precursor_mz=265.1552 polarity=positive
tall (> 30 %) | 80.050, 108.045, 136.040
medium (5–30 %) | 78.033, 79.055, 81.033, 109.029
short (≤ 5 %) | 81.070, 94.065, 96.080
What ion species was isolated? [M+H]+
How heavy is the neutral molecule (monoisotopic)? 264.1474
Which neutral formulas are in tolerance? C14H20N2O3 (+2.0 ppm), C11H21FN2O4 (-2.3 ppm), C8H21N6O2P (+5.9 ppm), C7H17FN8O2 (+7.8 ppm), C14H20F4 (-8.3 ppm); 12 CHNOPSFCl formulas within 10 ppm
Top-ranked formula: C14H20N2O3
Fragment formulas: 136.040 C7H6NO2+, 108.045 C6H6NO+, 80.050 C5H6N+
Structure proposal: COC1CCCN(C(=O)c2ocnc2C2CC2)CC1
Name: 1-(4-cyclopropyl-1,3-oxazole-5-carbonyl)-4-methoxyazepane
MS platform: Bruker timsTOF Pro 2
Which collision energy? 40 eV
Collision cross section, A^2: 155.8
